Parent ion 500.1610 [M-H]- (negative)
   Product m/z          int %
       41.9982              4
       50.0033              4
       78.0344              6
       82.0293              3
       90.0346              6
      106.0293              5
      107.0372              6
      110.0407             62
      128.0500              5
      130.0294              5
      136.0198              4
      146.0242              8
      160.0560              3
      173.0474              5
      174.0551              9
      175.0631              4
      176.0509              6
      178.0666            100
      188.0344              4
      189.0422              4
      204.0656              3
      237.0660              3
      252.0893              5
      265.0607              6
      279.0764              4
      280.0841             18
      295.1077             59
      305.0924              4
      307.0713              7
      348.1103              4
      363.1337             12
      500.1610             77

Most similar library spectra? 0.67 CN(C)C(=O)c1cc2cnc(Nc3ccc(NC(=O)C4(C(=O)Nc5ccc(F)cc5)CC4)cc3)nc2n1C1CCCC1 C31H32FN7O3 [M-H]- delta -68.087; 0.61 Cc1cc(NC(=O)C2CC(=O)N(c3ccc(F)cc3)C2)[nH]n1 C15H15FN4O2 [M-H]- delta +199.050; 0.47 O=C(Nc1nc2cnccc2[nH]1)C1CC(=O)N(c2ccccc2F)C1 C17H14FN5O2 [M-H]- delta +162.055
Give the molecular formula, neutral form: C28H24FN3O5
Formula, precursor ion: C28H23FN3O5-
Fragmentation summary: 295.1077 C17H15N2O3-, 280.0841 C16H12N2O3-, 110.0407 C6H5FN-
Which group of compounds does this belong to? Organooxygen compounds / Ethers
Give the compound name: Cabozantinib
Molecular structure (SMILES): COc1cc2nccc(Oc3ccc(NC(=O)C4(C(=O)Nc5ccc(F)cc5)CC4)cc3)c2cc1OC
Which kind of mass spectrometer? Orbitrap ID-X, MSn scans merged into one pseudo-MS2
Which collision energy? NCE 20/40/45/60 merged
